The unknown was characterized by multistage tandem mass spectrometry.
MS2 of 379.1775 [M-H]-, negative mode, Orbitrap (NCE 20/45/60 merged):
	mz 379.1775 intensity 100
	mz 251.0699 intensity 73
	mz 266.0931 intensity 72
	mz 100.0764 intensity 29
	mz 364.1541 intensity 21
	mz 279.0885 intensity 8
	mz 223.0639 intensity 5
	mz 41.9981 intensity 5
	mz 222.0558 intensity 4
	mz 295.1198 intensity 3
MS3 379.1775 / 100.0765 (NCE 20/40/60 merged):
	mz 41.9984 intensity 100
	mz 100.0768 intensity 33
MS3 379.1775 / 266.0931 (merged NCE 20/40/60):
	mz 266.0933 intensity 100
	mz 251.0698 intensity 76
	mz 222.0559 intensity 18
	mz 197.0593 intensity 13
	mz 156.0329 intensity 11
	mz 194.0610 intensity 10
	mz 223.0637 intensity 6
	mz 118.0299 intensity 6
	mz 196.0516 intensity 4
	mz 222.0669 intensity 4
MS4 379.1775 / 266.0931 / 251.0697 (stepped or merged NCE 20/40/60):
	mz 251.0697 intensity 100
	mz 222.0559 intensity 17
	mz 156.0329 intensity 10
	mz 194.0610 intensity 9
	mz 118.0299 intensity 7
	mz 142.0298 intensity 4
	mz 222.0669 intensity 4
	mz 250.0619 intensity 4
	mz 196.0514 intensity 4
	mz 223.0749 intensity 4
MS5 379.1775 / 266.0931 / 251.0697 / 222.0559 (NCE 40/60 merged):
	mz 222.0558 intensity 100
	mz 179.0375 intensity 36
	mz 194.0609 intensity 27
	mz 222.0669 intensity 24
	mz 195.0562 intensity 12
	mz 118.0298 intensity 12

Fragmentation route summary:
C21H23N4O3-, minus C16H13N3O2 gives C5H10NO-
C21H23N4O3-, minus C6H11NO gives C15H12N3O2-, minus CH3 gives C14H9N3O2-, minus HN2 gives C14H8NO2-
formula: C21H24N4O3
smiles: COc1ccc(-c2cc3nc4c(c(=O)n3[nH]2)CN(C(=O)CC(C)C)CC4)cc1
name: 2-(4-methoxyphenyl)-7-(3-methylbutanoyl)-5,6,7,8-tetrahydropyrazolo[1,5-a]pyrido[4,3-d]pyrimidin-9(1H)-one
